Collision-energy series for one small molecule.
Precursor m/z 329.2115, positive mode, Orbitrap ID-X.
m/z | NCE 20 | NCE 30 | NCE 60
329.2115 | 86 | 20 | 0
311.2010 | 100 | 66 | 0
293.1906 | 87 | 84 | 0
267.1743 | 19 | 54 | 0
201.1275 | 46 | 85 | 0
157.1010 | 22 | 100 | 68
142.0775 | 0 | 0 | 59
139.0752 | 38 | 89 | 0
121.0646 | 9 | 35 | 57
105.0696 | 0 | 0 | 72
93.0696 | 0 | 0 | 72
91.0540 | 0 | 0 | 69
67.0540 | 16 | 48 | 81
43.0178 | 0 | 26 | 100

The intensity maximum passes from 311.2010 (C21H27O2+) at low energy to 43.0178 (C2H3O+) at high energy.
{"adduct": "[M+H-H2O]+", "fragments": "311.2010 C21H27O2+, 293.1906 C21H25O+, 267.1743 C19H23O+, 201.1275 C14H17O+, 157.1010 C12H13+, 142.0775 C11H10+, 139.0752 C8H11O2+, 121.0646 C8H9O+", "formula": "C21H30O4", "smiles": "CC(=O)C1=CCC2C3CC=C4CC(O)CC(O)C4(C)C3C(O)CC12C"}
